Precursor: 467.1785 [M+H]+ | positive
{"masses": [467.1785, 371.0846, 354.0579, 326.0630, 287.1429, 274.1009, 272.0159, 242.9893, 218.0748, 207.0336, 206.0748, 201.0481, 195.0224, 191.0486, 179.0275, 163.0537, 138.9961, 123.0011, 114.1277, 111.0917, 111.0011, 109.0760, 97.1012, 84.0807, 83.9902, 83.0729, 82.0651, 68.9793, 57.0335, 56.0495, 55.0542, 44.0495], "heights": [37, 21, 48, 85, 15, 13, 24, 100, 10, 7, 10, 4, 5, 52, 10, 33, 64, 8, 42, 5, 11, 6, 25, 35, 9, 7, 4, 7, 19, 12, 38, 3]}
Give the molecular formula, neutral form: C21H30N4O4S2. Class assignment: Piperidines / Piperidinecarboxylic acids and derivatives. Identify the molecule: 1-{[4-(5-ETHYL-1,2,4-OXADIAZOL-3-YL)THIOPHEN-2-YL]SULFONYL}-N-(4-METHYLCYCLOHEXYL)PIPERIDINE-3-CARBOXAMIDE. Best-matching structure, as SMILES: CCc1nc(-c2csc(S(=O)(=O)N3CCCC(C(=O)NC4CCC(C)CC4)C3)c2)no1. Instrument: Orbitrap ID-X, MSn scans merged into one pseudo-MS2. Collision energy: stepped or merged NCE 20/30/40/60.
